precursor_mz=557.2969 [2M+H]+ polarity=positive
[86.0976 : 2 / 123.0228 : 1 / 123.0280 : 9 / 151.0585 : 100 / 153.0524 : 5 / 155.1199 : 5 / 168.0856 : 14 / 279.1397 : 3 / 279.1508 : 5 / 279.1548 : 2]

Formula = C15H22N2OS
Precursor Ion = C30H45N4O2S2+
Fragments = 168.0856 C9H14NS+, 155.1199 C8H15N2O+, 151.0585 C9H11S+, 123.0280 C7H7S+
Groups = urea; thioether; benzene ring
Smiles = Cc1ccc(SCCNC(=O)NC2CCCC2)cc1
Name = 3-cyclopentyl-1-{2-[(4-methylphenyl)sulfanyl]ethyl}urea
Instrument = Bruker timsTOF Pro 2
Collision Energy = 40 eV
Ccs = 246.2
